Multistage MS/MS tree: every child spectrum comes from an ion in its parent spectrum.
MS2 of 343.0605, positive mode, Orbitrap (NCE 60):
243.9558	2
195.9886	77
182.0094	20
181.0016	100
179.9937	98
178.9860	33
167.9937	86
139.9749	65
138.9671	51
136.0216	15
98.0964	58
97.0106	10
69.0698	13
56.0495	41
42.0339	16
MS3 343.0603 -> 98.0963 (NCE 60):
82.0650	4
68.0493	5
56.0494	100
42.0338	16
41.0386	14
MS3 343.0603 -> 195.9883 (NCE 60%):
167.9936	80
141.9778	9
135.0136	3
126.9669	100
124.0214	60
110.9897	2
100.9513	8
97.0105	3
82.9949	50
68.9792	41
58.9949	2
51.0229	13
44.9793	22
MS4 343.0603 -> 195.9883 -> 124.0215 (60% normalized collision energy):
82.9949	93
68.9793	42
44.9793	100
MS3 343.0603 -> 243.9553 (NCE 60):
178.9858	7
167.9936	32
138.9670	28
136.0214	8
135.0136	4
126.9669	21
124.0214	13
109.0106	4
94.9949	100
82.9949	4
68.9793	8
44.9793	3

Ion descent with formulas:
C14H19N2O2S3+ -(C8H7NO2S3)-> C6H12N+
C14H19N2O2S3+ -(C6H13NOS)-> C8H6NOS2+ -(C2OS)-> C6H6NS+
C14H19N2O2S3+ -(C6H13N)-> C8H6NO2S3+
ADDUCT	[M+H]+
FORMULA	C14H18N2O2S3
SMILES	C1(C)CCN(S(=O)(=O)c2ccc(-c3csc(C)n3)s2)CC1
